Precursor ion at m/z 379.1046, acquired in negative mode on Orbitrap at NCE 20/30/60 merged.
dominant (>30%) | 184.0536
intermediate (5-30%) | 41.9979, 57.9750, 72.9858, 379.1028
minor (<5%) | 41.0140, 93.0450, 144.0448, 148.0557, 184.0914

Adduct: [M-H]-
Diagnostic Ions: 41.9979 = cyanate
Formula: C17H18F2N4O2S
Groups: urea, benzene ring, aryl fluoride
Smiles: O=C(Nc1nnc(C2CCOCC2)s1)NC1CC1c1c(F)cccc1F
